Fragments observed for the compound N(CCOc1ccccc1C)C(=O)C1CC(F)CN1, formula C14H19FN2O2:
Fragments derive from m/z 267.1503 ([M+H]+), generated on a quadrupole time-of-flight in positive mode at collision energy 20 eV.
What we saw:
ions = [
    (68.050,0.045),
    (72.045,0.141),
    (88.057,1.000),
    (152.108,0.794),
    (159.094,0.078),
    (267.151,0.727)
]
Collision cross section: 157.2
